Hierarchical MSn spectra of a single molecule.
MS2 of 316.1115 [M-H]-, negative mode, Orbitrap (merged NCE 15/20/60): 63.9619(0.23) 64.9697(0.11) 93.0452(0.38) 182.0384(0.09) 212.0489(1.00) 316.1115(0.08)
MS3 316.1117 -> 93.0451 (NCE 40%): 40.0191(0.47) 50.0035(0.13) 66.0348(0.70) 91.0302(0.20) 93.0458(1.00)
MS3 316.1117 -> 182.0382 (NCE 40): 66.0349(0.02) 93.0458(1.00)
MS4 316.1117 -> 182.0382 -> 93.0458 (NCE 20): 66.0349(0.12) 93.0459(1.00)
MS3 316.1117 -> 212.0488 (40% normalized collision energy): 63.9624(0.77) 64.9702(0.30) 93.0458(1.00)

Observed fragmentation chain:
C16H18N3O2S- -(C11H13NO2S)-> C5H5N2-
C16H18N3O2S- -(C9H10O)-> C7H8N3OS- -(C2H3NOS)-> C5H5N2-
C16H18N3O2S- -(C8H8)-> C8H10N3O2S-
- From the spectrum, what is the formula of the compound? C16H19N3O2S
- Canonical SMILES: c1cccc(N2CC(NS(=O)(=O)CCc3ccccc3)C2)n1
